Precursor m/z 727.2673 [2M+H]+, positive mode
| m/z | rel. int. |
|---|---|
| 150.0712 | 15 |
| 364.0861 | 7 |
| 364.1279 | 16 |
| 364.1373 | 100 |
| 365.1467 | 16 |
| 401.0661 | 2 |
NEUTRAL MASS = 363.1296
FORMULA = C20H15F2N5
RDBE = 15
SMILES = c1ccc(F)c(-c2nnc3ccc(N4CCc5c(F)cccc5C4)nn23)c1
NAME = 5-fluoro-2-[3-(2-fluorophenyl)-[1,2,4]triazolo[4,3-b]pyridazin-6-yl]-1,2,3,4-tetrahydroisoquinoline
INSTRUMENT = Bruker timsTOF Pro 2
COLLISION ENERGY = stepped 20/40/60 eV
CCS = 270.8
